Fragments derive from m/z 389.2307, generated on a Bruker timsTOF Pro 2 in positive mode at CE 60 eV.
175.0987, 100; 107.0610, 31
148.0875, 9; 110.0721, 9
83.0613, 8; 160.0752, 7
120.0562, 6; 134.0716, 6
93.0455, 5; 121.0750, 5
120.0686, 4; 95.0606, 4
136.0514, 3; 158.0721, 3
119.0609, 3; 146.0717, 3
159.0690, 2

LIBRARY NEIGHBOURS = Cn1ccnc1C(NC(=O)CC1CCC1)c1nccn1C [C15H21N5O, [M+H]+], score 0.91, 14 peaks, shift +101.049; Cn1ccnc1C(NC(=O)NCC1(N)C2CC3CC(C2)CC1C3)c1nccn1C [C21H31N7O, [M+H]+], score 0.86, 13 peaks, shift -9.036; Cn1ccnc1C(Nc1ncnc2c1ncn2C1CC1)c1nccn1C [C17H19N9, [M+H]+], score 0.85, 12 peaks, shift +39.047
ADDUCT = [M+H]+
FORMULA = C19H28N6O3
GROUPS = carboxylic acid; urea; imidazole
SMILES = CC(NC(=O)NC(c1nccn1C)c1nccn1C)C1CC(C(=O)O)C1(C)C
